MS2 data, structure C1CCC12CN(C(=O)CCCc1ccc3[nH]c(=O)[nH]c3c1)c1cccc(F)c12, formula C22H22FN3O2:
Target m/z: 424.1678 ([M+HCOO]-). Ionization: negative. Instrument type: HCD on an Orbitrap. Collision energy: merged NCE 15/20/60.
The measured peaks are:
strong (>30%): 148.056 201.067 378.162
medium (5-30%): 146.048 147.056 173.072 176.088
weak (<5%): 183.056
